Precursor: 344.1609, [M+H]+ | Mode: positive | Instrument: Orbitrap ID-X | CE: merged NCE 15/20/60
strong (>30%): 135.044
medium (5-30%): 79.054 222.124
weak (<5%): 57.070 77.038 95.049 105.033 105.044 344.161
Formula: C18H21N3O4
Smiles: CC(C)(C)c1noc(C2CC(=O)N(Cc3ccc4c(c3)OCO4)C2)n1
